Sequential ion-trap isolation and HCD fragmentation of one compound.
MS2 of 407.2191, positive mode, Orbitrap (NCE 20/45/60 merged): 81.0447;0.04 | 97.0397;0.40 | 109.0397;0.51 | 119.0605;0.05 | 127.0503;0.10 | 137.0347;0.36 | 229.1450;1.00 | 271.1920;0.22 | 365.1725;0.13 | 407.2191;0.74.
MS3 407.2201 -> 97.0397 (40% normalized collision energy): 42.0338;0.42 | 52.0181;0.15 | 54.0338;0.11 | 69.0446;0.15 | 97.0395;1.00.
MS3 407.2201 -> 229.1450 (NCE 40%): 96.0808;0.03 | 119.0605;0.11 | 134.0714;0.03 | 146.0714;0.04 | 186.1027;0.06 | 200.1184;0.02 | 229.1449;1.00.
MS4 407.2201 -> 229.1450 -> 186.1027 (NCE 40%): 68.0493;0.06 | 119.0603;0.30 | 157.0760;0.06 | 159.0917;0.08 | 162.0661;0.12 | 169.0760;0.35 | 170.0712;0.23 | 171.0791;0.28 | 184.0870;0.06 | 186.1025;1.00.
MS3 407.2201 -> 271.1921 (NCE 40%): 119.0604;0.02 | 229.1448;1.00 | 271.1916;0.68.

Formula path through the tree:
C22H27N6O2+ -(C18H22N4O)-> C4H5N2O+
C22H27N6O2+ -(C9H10N2O2)-> C13H17N4+ -(C2H5N)-> C11H12N3+
C22H27N6O2+ -(C6H4N2O2)-> C16H23N4+
{"adduct": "[M+H]+", "formula": "C22H26N6O2", "smiles": "c1ccc2c(c1)nc(N1CC3CN(C(=O)Cn4ncccc4=O)CC3C1)n2C(C)C"}
